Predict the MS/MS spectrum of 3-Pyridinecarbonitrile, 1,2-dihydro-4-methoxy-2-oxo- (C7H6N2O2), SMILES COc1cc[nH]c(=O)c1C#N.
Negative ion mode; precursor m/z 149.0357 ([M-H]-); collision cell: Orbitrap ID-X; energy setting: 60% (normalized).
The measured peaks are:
strong (>30%): 89.0139 106.0165
medium (5-30%): 63.0108 134.0114 41.9980 65.9978
